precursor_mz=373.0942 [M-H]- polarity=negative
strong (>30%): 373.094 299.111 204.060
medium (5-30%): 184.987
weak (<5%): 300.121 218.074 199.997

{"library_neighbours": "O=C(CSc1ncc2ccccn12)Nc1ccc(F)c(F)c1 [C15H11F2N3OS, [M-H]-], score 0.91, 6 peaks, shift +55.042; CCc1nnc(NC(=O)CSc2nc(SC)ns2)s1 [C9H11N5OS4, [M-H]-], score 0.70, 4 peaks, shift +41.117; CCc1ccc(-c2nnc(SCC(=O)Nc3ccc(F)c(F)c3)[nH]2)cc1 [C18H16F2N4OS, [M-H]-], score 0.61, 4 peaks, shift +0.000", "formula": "C18H16F2N4OS", "smiles": "Cc1cccc(-c2nnc(SCC(=O)Nc3ccc(F)c(F)c3)n2C)c1", "name": "N-(3,4-difluorophenyl)-2-{[4-methyl-5-(3-methylphenyl)-4H-1,2,4-triazol-3-yl]sulfanyl}acetamide", "instrument": "Bruker timsTOF Pro 2", "collision_energy": "20 eV", "ccs": "182.8"}
